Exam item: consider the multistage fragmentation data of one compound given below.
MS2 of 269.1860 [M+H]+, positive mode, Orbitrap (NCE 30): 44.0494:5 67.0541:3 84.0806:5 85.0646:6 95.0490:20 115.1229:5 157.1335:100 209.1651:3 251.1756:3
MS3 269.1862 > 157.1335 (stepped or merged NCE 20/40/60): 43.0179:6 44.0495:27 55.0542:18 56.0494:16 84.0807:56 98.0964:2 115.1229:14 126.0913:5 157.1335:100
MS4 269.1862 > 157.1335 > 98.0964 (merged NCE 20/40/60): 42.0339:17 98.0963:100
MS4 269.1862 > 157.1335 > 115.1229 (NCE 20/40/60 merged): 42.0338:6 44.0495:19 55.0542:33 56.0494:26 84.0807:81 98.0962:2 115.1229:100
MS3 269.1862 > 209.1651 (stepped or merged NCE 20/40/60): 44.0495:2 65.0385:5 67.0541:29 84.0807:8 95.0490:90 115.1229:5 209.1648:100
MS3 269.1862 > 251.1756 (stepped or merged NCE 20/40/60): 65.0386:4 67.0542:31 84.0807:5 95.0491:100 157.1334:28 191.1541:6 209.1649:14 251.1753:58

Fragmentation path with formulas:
C14H25N2O3+ -(C6H8O2)-> C8H17N2O+ -(C2H5NO)-> C6H12N+
C14H25N2O3+ -(C6H8O2)-> C8H17N2O+ -(C2H2O)-> C6H15N2+
C14H25N2O3+ -(C2H4O2)-> C12H21N2O+
C14H25N2O3+ -(H2O)-> C14H23N2O2+
1. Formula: C14H24N2O3
2. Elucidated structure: CC(=O)N1CCC(CN(C)C(=O)C2(O)CCCC2)C1
